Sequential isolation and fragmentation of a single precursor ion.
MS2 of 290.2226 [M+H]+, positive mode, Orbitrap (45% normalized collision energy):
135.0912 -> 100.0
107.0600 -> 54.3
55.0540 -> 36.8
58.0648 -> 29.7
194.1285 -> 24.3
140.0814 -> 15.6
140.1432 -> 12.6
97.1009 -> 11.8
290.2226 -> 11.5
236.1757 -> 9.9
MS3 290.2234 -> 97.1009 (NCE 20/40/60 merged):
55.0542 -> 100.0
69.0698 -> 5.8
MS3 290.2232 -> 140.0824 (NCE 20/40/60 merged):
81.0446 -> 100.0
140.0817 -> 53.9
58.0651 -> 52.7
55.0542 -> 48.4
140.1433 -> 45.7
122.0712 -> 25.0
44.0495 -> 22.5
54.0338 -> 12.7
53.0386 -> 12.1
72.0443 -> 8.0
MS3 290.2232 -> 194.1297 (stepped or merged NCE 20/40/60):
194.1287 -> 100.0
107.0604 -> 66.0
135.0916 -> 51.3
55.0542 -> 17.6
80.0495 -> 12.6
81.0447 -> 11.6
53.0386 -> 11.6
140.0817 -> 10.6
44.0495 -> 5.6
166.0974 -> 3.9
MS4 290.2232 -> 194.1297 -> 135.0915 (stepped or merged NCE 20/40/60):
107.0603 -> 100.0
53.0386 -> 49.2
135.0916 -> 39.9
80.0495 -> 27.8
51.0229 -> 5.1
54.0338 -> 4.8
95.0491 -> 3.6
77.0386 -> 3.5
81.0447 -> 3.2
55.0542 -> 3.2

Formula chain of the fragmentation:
C17H28N3O+ -(C10H15N3O)-> C7H13+
C17H28N3O+ -(C11H18)-> C6H10N3O+
C17H28N3O+ -(C7H12)-> C10H16N3O+ -(C2H5NO)-> C8H11N2+
Formula: C17H27N3O
Smiles: CN(CC1CCCCC1)C(=O)Cn1cc(C2CCC2)cn1
